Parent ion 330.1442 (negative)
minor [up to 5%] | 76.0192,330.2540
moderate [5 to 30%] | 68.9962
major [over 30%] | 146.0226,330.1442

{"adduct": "[M-H]-", "neutral_mass": "331.1508", "formula": "C15H20F3N3O2", "rdbe": "6", "smiles": "CC(C)(CNC(=O)c1ccc(C(F)(F)F)nc1)N1CCOCC1", "instrument": "Bruker timsTOF Pro 2", "collision_energy": "stepped 20/40/60 eV", "ccs": "177.4"}
